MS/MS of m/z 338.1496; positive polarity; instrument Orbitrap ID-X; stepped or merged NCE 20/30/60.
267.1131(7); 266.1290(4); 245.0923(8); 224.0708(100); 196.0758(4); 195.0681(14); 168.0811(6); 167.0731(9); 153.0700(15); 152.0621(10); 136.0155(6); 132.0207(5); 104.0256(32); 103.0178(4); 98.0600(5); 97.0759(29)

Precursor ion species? [M+H]+. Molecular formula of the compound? C19H19N3O3. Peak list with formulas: 224.0708 C14H10NO2+; 195.0681 C13H9NO+; 167.0731 C12H9N+; 104.0256 C7H4O+; 97.0759 C5H9N2+. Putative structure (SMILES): O=C1CCN(C(=O)c2ccc(C(=O)Nc3ccccc3)cc2)CCN1.
